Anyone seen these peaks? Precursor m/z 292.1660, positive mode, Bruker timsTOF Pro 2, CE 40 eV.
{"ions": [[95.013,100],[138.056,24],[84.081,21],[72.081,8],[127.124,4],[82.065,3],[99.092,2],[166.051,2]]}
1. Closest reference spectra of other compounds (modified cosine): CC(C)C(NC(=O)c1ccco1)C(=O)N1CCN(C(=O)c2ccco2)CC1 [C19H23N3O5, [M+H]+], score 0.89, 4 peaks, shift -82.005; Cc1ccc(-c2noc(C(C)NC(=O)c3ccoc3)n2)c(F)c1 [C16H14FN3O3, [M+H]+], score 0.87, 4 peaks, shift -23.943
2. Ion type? [M+H]+
3. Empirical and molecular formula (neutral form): C15H21N3O3
4. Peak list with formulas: 138.056 C7H8NO2+, 95.013 C5H3O2+, 84.081 C5H10N+
5. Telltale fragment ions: 84.081 = tetrahydropyridinium (piperidine type)
6. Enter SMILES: CC(NC(=O)c1ccoc1)C(=O)N1CCN2CCC1CC2
